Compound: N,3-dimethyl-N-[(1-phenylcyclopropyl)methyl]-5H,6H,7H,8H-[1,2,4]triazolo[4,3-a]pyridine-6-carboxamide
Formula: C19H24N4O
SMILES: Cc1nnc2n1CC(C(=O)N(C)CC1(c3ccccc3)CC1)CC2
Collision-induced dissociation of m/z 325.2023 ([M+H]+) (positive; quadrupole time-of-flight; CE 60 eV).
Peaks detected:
91.0546[100] (C7H7+), 103.0545[91] (C8H7+), 136.0875[40] (C7H10N3+), 116.0624[25] (C9H8+), 77.0389[20] (C6H5+), 131.0859[18] (C10H11+), 129.0703[15] (C10H9+), 115.0547[14] (C9H7+), 110.0716[10] (C5H8N3+), 128.0623[6] (C10H8+), 124.0873[6] (C6H10N3+), 97.0639[5] (C6H9O+), 96.0556[4] (C4H6N3+), 164.0827[4] (C8H10N3O+), 133.0894[4] (C9H11N+), 127.0547[3] (C10H7+), 95.0608[3] (C5H7N2+), 162.1281[2] (C11H16N+), 122.0716[2] (C6H8N3+), 134.0720[2] (C7H8N3+)
